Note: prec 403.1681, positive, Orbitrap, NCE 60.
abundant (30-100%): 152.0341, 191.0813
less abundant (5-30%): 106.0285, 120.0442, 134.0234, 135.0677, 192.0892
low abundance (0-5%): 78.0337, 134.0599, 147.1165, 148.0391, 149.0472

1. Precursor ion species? [M+H]+
2. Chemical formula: C21H26N2O4S
3. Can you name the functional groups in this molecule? lactam, aniline nitrogen, sulfonamide, benzene ring
4. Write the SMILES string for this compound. Cc1c(C)c(C)c(S(=O)(=O)Nc2ccc3c(c2)C(=O)N(C)CCO3)c(C)c1C
